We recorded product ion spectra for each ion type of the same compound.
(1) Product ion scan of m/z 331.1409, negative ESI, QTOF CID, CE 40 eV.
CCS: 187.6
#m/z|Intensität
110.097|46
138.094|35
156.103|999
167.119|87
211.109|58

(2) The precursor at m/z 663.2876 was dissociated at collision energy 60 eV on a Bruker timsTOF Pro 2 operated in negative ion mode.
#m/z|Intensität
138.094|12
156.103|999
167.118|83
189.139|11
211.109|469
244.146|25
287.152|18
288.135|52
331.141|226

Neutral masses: 332.1482 from 331.1409 as [M-H]-, 332.1474 from 663.2876 as [2M-H]-.
Give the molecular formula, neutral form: C16H20N4O4. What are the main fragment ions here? from the [M-H]- precursor, 156.103 C8H14NO2-, 138.094 C8H12NO-, 110.097 C7H12N-. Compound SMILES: O=C(O)CCC1CCCCN1C(=O)Cn1nc2ccccn2c1=O.
